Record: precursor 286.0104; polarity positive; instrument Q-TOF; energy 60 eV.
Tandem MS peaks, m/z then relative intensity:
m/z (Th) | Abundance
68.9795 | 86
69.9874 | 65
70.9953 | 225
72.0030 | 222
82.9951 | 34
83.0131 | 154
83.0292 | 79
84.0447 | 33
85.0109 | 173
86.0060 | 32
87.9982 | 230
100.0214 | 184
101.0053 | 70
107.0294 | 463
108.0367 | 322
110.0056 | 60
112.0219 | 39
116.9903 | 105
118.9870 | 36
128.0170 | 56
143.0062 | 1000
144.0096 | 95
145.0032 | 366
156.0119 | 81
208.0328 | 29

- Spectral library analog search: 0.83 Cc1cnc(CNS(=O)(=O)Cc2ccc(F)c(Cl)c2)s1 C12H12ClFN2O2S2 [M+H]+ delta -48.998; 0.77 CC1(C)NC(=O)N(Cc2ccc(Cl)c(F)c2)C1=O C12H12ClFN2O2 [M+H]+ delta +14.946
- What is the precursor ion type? [M+H]+
- Which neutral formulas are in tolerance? C12H9ClFNO2S (+1.6 ppm), C5H12Cl2F2N3O2P (+6.7 ppm), C7H9F2N3O3S2 (-7.8 ppm), C9H7N3O6S (-8.5 ppm); 46 CHNOPSFCl formulas within 10 ppm
- Predicted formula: C12H9ClFNO2S
- Candidate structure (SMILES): Cc1nc(Cc2ccc(F)cc2Cl)sc1C(=O)O
- What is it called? 2-[(2-chloro-4-fluorophenyl)methyl]-4-methyl-1,3-thiazole-5-carboxylic acid
